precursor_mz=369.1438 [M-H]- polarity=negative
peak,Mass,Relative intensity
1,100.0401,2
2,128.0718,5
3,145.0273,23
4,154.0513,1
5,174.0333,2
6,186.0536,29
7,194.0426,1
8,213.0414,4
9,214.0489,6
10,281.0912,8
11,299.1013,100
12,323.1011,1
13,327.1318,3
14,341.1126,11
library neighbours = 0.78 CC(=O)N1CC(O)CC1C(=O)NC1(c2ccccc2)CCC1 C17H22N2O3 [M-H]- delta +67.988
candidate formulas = C14H27ClN2O7 (+1.1 ppm), C9H23F4N6O3P (+1.5 ppm), C18H21F3N2O3 (+1.8 ppm), C16H32ClO3PS (+3.4 ppm), C16H23FN4O3S (+9.7 ppm); 89 CHNOPSFCl formulas within 10 ppm
formula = C18H21F3N2O3
fragments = 341.1126 C16H16F3N2O3-, 299.1013 C14H14F3N2O2-, 281.0912 C14H12F3N2O-, 214.0489 C10H7F3NO-, 213.0414 C10H6F3NO-, 186.0536 C9H7F3N-, 145.0273 C7H4F3-, 128.0718 C6H10NO2-
name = (2R,4R)-1-acetyl-4-hydroxy-N-{1-[3-(trifluoromethyl)phenyl]cyclobutyl}pyrrolidine-2-carboxamide
smiles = c1ccc(C2(NC(=O)C3CC(O)CN3C(C)=O)CCC2)cc1C(F)(F)F
instrument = Bruker timsTOF Pro 2
collision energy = 40 eV
ccs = 181.7
